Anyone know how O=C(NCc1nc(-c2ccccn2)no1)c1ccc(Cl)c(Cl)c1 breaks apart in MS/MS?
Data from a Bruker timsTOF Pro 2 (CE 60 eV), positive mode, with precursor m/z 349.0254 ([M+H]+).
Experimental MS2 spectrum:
dominant (30-100%) at m/z 108.9843 [C6H2Cl+], 144.9611 [C6H3Cl2+], 172.9562 [C7H3Cl2O+].
intermediate (5-30%) at m/z 78.0340 [C5H4N+], 172.9676.
minor (0-5%) at m/z 74.0153 [C6H2+], 105.0451, 120.0560 [C6H6N3+].
